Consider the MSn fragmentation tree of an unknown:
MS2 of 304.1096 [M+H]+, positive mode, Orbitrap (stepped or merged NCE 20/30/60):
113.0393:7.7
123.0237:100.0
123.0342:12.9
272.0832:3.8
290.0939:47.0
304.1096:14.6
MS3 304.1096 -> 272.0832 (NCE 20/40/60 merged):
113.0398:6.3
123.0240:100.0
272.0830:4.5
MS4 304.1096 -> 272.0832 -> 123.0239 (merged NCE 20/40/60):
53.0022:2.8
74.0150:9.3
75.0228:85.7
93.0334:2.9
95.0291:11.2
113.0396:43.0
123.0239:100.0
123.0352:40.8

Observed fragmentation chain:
C15H15FN3O3+ -(CH4O)-> C14H11FN3O2+ -(C7H7N3O)-> C7H4FO+
Which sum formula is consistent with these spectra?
C15H14FN3O3
Enter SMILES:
c1(F)ccccc1C(=O)N1CCc2[nH]nc(C(=O)OC)c2C1
